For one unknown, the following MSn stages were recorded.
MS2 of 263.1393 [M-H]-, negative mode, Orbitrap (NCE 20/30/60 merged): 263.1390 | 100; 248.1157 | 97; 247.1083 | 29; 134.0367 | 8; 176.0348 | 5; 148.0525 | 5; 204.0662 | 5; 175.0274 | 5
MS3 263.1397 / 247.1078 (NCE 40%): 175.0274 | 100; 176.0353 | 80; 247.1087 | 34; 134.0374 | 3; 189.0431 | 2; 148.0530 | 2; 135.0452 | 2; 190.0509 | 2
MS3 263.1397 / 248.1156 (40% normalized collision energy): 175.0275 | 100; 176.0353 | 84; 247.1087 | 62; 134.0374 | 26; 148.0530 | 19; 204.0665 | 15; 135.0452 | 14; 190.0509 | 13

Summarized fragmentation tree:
C14H19N2O3-, minus CH4 gives C13H15N2O3-
C14H19N2O3-, minus CH3 gives C13H16N2O3-
MolecularFormula: C14H20N2O3. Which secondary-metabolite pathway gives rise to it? Alkaloids; Ornithine alkaloids; Polyamines. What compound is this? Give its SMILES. COc1cc(C=CC(=O)NCCCCN)ccc1O. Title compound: Feruloylputrescine.
